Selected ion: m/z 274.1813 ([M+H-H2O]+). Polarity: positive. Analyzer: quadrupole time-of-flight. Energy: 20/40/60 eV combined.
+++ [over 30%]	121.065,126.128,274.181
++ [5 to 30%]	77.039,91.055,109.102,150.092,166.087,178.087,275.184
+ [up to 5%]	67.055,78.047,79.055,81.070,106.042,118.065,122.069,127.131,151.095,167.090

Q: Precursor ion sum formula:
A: C17H24NO2+
Q: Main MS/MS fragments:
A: 166.087 C9H12NO2+, 150.092 C9H12NO+, 126.128 C8H16N+, 121.065 C8H9O+, 109.102 C8H13+
Q: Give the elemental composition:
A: C17H25NO3
Q: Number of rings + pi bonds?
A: 6
Q: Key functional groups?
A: amide; alcohol; methoxy; benzene ring
Q: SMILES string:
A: COc1ccc(CC(=O)NCC2(O)CCCCCC2)cc1
